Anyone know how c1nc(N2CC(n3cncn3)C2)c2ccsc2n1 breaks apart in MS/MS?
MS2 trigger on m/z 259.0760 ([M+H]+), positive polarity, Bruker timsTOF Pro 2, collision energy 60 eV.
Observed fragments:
|m/z (Th)|Rel. Int. (%)|
|---:|---:|
|92.050|16|
|107.990|18|
|108.998|32|
|110.006|90|
|124.009|22|
|129.045|21|
|135.001|100|
|136.022|16|
|137.018|51|
|162.011|16|
|163.032|13|
|164.029|28|
Ion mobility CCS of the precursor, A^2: 157.2
